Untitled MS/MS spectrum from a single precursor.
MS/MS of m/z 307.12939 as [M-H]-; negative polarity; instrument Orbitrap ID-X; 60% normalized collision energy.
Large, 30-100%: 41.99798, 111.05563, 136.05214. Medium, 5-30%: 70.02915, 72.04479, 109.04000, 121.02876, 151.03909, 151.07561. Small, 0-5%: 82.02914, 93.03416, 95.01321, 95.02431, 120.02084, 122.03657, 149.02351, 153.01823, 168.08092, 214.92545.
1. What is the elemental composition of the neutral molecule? C15H20N2O5
2. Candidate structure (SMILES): COc1cc(CN2CCNC(=O)C2CC(=O)O)cc(OC)c1
